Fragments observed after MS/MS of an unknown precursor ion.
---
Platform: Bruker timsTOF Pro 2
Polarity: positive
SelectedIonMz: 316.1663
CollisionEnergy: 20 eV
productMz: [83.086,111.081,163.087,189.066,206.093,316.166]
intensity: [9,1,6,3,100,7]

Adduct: [M+H]+
Neutral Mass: 315.1583
Precursor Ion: C17H22N3O3+
Fragments: 206.093 C10H12N3O2+; 163.087 C9H11N2O+; 83.086 C6H11+
Formula: C17H21N3O3
Rdbe: 9
Groups: amide, benzene ring
Smiles: CCOc1ccc(-c2nnc(NC(=O)C3CCCCC3)o2)cc1
Name: N-[5-(4-ethoxyphenyl)-1,3,4-oxadiazol-2-yl]cyclohexanecarboxamide
